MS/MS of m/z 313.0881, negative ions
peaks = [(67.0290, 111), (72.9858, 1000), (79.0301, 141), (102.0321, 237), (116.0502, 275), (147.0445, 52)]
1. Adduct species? [M-H]-
2. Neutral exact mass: 314.0950
3. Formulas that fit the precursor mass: C14H14N6OS (+1.3 ppm), C19H11FN4 (-4.5 ppm), C18H18O3S (-7.3 ppm), C16H14F4O2 (+7.6 ppm); 60 CHNOPSFCl formulas within 10 ppm
4. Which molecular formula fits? C14H14N6OS
5. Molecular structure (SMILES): O=C(NCc1cc[nH]n1)Nc1nnc(Cc2ccccc2)s1
6. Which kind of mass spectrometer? Bruker timsTOF Pro 2
7. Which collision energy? 60 eV
8. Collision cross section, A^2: 190.2
